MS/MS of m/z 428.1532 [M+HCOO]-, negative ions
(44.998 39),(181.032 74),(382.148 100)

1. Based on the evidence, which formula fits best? C22H25NO3S
2. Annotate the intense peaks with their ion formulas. 382.148 C22H24NO3S-, 181.032 C9H9O2S-
3. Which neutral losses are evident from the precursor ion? CH2O2 (formic acid from the adduct) to 382.148
4. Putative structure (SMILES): Cc1cccc(C2(NC(=O)C3CCS(=O)(=O)c4ccccc43)CCCC2)c1
5. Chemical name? N-[1-(3-methylphenyl)cyclopentyl]-1,1-dioxo-3,4-dihydro-2H-1lambda6-benzothiopyran-4-carboxamide
6. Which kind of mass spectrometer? Orbitrap ID-X
7. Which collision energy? NCE 15
